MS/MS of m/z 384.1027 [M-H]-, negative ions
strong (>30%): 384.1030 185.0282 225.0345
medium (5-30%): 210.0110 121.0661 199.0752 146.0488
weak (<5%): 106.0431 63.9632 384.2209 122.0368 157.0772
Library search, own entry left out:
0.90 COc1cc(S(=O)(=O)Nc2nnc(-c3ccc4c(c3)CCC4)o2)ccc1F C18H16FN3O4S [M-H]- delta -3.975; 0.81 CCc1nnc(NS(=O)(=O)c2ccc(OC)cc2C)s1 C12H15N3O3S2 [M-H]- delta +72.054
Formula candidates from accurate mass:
C19H19N3O4S (+0.9 ppm), C11H24ClN7O2S2 (-5.6 ppm), C12H21F5NO5P (+5.8 ppm); 133 CHNOPSFCl formulas within 10 ppm
MolecularFormula:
C19H19N3O4S
Can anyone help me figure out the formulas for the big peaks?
185.0282 C8H9O3S-; 146.0488 C8H6N2O-; 121.0661 C8H9O-
DBE:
12
Known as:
N-[5-(2,3-dihydro-1H-inden-5-yl)-1,3,4-oxadiazol-2-yl]-4-methoxy-2-methylbenzene-1-sulfonamide
Annotation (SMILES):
COc1ccc(S(=O)(=O)Nc2nnc(-c3ccc4c(c3)CCC4)o2)c(C)c1
Instrument:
Bruker timsTOF Pro 2
Energy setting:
stepped 20/40/60 eV
Collision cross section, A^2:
196.5
